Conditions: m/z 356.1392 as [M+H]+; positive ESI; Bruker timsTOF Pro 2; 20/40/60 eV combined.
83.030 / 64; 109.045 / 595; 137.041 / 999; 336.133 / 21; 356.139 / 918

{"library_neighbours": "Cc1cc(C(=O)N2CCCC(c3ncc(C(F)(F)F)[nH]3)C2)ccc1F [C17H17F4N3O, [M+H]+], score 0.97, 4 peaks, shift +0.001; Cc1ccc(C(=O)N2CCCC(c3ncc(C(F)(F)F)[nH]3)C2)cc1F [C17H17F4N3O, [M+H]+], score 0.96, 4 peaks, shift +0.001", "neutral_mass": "355.1308", "formula": "C17H17F4N3O", "precursor_ion": "C17H18F4N3O+", "fragments": "137.041 C8H6FO+", "groups": "amide; benzene ring; piperidine; imidazole; trifluoromethyl; aryl fluoride", "smiles": "Cc1ccc(F)cc1C(=O)N1CCCC(c2ncc(C(F)(F)F)[nH]2)C1"}
